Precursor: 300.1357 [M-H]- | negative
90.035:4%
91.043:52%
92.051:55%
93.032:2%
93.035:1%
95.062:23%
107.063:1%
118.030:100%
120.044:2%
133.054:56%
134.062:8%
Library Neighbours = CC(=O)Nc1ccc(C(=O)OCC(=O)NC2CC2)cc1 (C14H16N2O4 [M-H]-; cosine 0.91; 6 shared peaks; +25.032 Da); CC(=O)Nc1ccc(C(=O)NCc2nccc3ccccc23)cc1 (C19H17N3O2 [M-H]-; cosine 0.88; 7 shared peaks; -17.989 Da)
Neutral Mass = 301.1426
Formula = C16H19N3O3
Smiles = CC(=O)Nc1ccc(C(=O)OCCn2nc(C)cc2C)cc1
Instrument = Bruker timsTOF Pro 2
Collision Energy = 60 eV
Ccs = 181.1
